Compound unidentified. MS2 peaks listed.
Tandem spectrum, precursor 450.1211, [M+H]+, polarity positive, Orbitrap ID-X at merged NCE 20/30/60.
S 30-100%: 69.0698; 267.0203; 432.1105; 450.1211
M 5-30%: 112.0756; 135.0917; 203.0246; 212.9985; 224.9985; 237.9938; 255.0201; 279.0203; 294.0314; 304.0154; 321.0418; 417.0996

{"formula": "C19H21Cl2N7O2", "smiles": "O=C(CCCCCn1cc(Nc2ncc(Cl)c(Nc3ccc(Cl)cc3)n2)cn1)NO", "name": "JAK/HDAC-IN-1"}
